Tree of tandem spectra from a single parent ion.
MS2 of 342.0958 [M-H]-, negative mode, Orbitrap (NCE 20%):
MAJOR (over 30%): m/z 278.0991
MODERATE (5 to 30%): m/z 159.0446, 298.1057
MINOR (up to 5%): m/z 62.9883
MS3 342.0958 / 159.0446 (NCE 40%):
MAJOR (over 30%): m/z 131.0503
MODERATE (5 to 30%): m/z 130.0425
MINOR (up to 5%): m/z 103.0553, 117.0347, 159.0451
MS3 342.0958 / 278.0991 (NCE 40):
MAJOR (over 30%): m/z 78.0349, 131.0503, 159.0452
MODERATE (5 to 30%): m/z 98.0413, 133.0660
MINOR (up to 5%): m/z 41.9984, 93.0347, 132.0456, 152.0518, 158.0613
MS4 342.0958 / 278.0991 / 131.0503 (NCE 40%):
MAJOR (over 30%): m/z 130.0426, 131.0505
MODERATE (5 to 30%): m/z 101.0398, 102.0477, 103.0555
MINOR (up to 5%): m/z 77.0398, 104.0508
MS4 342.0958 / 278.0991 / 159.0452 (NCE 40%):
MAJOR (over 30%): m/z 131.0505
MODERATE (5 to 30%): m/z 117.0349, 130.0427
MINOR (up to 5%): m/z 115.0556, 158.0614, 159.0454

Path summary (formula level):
C16H15F3NO4-, minus C6H8F3NO2 gives C10H7O2-
C16H15F3NO4-, minus CHFO2 gives C15H14F2NO2-, minus C6H7F2NO gives C9H7O-
C16H15F3NO4-, minus CHFO2 gives C15H14F2NO2-, minus C5H7F2N gives C10H7O2-
Question: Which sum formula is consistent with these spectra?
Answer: C16H16F3NO4
Question: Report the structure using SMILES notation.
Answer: O=C(C1COc2ccccc2C1)N1CCC(C(=O)O)(C(F)(F)F)C1
